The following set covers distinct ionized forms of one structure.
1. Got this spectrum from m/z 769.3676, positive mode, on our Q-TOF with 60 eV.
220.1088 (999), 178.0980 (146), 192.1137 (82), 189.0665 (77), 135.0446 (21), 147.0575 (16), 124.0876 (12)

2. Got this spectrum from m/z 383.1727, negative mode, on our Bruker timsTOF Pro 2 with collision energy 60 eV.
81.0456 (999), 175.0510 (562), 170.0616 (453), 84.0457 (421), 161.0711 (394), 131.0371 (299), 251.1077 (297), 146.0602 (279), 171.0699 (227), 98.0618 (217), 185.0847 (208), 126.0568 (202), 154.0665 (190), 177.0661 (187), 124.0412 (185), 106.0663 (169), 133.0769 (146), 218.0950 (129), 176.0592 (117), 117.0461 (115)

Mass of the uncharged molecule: 384.1802 from 769.3676 as [2M+H]+, 384.1800 from 383.1727 as [M-H]-.
Molecular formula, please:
C20H24N4O4
Which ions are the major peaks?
from the [2M+H]+ precursor, 220.1088 C11H14N3O2+, 192.1137 C10H14N3O+, 189.0665 C10H9N2O2+, 178.0980 C9H12N3O+
Inferred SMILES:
Cn1cc(C2C(C(=O)N(C)Cc3ccc(C(=O)O)cc3)CCC(=O)N2C)cn1
